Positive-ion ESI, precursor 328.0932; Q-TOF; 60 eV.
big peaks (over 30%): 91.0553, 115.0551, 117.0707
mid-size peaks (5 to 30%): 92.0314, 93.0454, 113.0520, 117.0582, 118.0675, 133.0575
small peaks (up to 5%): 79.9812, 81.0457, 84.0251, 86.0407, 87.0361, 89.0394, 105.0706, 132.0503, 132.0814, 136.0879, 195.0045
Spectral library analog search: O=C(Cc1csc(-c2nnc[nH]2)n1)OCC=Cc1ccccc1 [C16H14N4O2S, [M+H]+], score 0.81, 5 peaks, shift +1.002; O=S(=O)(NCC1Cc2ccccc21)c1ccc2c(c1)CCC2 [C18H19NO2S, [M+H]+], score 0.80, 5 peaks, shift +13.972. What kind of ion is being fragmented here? [M+H]+. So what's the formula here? C14H15F2N3O2S. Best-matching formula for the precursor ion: C14H16F2N3O2S+. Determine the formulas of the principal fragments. 133.0575 C5H7F2N2+; 79.9812 H2NO2S+. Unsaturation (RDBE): 8. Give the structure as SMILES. FC(F)Cn1cc(S(=O)(=O)NCC2Cc3ccccc32)cn1. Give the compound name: N-({bicyclo[4.2.0]octa-1,3,5-trien-7-yl}methyl)-1-(2,2-difluoroethyl)-1H-pyrazole-4-sulfonamide.
